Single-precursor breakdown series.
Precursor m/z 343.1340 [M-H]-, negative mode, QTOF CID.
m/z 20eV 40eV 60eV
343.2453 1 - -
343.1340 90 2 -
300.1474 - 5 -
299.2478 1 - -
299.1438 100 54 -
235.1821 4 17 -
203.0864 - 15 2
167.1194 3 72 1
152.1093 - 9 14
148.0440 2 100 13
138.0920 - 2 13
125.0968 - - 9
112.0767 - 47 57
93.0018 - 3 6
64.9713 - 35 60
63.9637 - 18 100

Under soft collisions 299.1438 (C14H23N2O3S-) leads; under hard collisions 63.9637 (O2S-) leads.
1. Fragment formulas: 299.1438 C14H23N2O3S-, 203.0864 C8H15N2O2S-, 152.1093 C9H14NO-, 148.0440 C5H10NO2S-, 138.0920 C8H12NO-, 112.0767 C6H10NO-, 64.9713 HO2S-, 63.9637 O2S-
2. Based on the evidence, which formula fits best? C15H24N2O5S
3. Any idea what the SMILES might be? O=C(O)C1CCCN(S(=O)(=O)C2CN(C(=O)C3CCCC3)C2)C1
4. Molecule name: (3R)-1-[(1-cyclopentanecarbonylazetidin-3-yl)sulfonyl]piperidine-3-carboxylic acid
